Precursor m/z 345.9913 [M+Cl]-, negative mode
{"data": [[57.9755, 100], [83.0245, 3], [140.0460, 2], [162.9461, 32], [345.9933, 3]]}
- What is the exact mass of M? 311.0221
- Top-ranked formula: C12H13N3OS3
- Annotate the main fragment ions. 162.9461 C3H3N2S3-
- Predicted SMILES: c1(SC)nsc(SCCC(=O)Nc2ccccc2)n1
- Instrument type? Orbitrap ID-X, MSn scans merged into one pseudo-MS2
- CE: stepped or merged NCE 15/20/40/60
